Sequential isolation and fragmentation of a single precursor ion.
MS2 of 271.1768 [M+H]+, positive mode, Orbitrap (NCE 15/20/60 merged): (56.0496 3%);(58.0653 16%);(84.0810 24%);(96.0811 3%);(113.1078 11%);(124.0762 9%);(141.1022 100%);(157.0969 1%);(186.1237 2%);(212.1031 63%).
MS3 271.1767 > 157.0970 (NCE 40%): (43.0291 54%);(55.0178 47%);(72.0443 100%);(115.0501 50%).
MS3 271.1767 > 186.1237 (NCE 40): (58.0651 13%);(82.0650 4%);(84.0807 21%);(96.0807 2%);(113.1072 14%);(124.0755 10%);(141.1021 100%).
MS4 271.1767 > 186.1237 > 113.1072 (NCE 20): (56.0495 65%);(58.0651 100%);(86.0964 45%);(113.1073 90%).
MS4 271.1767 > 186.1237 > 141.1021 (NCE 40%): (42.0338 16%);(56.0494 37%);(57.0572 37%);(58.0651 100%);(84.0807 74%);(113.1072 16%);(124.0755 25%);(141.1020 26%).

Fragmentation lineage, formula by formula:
C12H23N4O3+ -(C5H10N2O)-> C7H13N2O2+
C12H23N4O3+ -(C4H7NO)-> C8H16N3O2+ -(C2H3NO2)-> C6H13N2+
C12H23N4O3+ -(C4H7NO)-> C8H16N3O2+ -(CH3NO)-> C7H13N2O+
Neutral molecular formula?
C12H22N4O3
Resolved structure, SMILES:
CC(C)NC(=O)NC(=O)C(C)N(C)C1CCNC1=O
